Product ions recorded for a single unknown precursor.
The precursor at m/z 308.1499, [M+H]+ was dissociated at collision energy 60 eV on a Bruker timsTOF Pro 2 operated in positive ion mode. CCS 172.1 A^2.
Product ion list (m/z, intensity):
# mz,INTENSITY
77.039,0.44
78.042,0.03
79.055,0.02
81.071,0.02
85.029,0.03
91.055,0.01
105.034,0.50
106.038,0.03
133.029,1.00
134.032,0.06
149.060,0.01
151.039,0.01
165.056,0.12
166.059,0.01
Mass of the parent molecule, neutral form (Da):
307.1420
Exercise: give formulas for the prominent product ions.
133.029 C8H5O2+; 105.034 C7H5O+; 77.039 C6H5+
To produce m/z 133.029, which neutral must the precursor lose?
C8H17NO3
Substructure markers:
105.034 = benzoyl; 77.039 = phenyl
Neutral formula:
C16H21NO5
Identify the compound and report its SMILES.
c1cc(CNC(=O)CCC2CCCO2)cc(C(=O)O)c1OC
